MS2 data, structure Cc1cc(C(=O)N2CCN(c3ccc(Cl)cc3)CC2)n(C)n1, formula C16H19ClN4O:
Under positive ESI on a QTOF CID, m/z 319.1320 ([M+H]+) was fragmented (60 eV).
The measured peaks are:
# major (above 30% of base peak)
123.0557 [C6H7N2O+]
# moderate (5-30%)
111.0001 [C6H4Cl+] 117.0578 [C8H7N+] 118.0659 [C8H8N+] 119.0727 [C8H9N+] 132.0813 [C9H10N+] 138.0110 [C7H5ClN+] 152.0266 [C8H7ClN+] 154.0422 [C8H9ClN+]
# minor (below 5%)
95.0608 [C5H7N2+] 97.0768 [C5H9N2+] 125.0157 [C7H6Cl+] 130.0652 [C9H8N+] 144.0808 [C10H10N+] 153.0330
